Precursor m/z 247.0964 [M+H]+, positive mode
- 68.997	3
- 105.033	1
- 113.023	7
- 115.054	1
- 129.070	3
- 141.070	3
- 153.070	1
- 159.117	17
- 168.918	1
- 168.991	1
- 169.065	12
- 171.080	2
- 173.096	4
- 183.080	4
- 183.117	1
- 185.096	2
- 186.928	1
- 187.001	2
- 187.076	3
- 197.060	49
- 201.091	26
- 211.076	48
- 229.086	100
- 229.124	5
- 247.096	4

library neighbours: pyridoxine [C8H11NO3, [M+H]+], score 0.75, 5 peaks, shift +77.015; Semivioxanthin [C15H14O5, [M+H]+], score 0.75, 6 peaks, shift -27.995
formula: C14H14O4
precursor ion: C14H15O4+
neutral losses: H2O (water) to 229.086, H4O2 (two waters) to 211.076, CH2O2 (formic acid (or H2O + CO)) to 201.091
class: Kavalactones
smiles: COC1=CC(=O)OC(C=Cc2ccccc2)C1O
instrument: Orbitrap ID-X
collision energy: NCE 15
